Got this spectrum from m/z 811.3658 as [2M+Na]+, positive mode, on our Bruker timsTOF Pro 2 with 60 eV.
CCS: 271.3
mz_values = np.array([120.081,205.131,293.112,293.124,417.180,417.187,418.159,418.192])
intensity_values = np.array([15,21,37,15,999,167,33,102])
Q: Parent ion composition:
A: C46H52N4NaO8+
Q: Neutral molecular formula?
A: C23H26N2O4
Q: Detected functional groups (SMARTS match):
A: amide, lactam, benzene ring
Q: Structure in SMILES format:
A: O=C1CC(C(=O)NCc2ccc(COC3CCOCC3)cc2)c2ccccc2N1
